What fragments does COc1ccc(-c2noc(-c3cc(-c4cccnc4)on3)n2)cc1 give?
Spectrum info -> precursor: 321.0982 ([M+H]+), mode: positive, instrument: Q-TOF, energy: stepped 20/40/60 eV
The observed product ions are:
n	m/e	INTENSITY [%]
1	147.0560	100
2	175.0509	54
3	321.0988	24
4	278.0931	19
5	106.0294	10
6	77.0395	8
7	149.0354	7
CCS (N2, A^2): 191.0
